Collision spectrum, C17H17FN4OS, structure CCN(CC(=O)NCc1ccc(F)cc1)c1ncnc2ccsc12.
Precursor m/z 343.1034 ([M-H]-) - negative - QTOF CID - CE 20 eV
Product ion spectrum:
m=343.1034;h=97 = C17H16FN4OS-
m=315.0728;h=21 = C15H12FN4OS-
m=192.0606;h=44 = C9H10N3S-
m=192.0561;h=11
m=178.0634;h=3
m=178.0462;h=18
m=166.0671;h=3 = C9H9FNO-
m=135.0020;h=100 = C6H3N2S-
Ion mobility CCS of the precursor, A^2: 179.0
